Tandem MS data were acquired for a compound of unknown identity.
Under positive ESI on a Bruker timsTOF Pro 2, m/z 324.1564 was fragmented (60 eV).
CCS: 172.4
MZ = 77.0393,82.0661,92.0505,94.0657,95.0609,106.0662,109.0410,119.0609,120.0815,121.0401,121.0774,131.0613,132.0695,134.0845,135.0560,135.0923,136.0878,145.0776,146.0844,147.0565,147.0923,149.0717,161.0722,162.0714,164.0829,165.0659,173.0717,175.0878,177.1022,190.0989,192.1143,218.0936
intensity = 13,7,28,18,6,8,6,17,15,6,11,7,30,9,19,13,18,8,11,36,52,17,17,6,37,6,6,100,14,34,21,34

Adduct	[M+H]+
Formula	C15H21N3O5
Smiles	Cc1nc(C2CCN(C(=O)OC3CCOC3)CC2)[nH]c1C(=O)O
